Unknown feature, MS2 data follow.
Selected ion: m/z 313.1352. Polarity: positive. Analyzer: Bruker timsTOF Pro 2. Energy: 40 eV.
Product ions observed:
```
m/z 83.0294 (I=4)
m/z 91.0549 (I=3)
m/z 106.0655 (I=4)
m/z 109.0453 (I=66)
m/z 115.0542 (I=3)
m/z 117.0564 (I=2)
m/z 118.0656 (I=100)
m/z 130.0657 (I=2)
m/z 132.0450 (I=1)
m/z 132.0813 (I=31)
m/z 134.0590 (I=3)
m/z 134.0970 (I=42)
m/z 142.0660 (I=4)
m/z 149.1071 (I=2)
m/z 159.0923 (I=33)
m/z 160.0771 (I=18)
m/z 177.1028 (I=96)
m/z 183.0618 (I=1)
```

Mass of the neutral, [M+H]+ basis: 313.1352 - 1.0073 = 312.1279 Da
Mass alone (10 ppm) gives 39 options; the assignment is C18H17FN2O2, error +1.7 ppm, RDBE 11.
Taking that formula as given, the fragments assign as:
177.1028 C10H13N2O+, loss of C8H5FO
134.0970 C9H12N+, loss of C9H6FNO2
132.0813 C9H10N+, loss of C9H8FNO2
118.0656 C8H8N+, loss of C10H10FNO2
109.0453 C7H6F+, loss of C11H12N2O2; fluorobenzyl
This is 1-[2-(4-fluorophenyl)acetyl]-3-methyl-2,3,4,5-tetrahydro-1H-1,4-benzodiazepin-5-one (C18H17FN2O2): CC1CN(C(=O)Cc2ccc(F)cc2)c2ccccc2C(=O)N1
